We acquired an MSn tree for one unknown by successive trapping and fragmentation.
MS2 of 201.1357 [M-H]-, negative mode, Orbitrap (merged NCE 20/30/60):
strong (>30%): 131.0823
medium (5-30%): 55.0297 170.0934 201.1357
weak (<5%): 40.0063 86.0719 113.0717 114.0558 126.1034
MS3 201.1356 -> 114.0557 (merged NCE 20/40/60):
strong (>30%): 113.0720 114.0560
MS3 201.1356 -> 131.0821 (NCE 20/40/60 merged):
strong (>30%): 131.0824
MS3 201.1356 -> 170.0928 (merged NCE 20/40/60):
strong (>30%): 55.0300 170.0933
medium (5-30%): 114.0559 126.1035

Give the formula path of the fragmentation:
C8H17N4O2- -(C3H9N3)-> C5H8NO2-
C8H17N4O2- -(C3H6N2)-> C5H11N2O2-
C8H17N4O2- -(CH5N)-> C7H12N3O2-
Formula: C8H18N4O2
Class: Carboxylic acids and derivatives / Amino acids, peptides, and analogues
Smiles: NC(CCCNC(=NC)NC)C(=O)O
Name: Symmetric dimethylarginine
